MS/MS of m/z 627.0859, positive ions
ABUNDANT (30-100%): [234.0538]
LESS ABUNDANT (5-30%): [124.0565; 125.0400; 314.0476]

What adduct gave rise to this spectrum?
[2M+H]+
Which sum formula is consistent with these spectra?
C11H11F4NO3S
Fragmentation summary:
234.0538 C10H8F4NO+
Substructures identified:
amide; sulfone; benzene ring; trifluoromethyl; aryl fluoride
Deduced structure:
CS(=O)(=O)Cc1ccc(NC(=O)CC(F)(F)F)cc1F
MS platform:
Bruker timsTOF Pro 2
CE:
stepped 20/40/60 eV
Collision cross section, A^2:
211.5
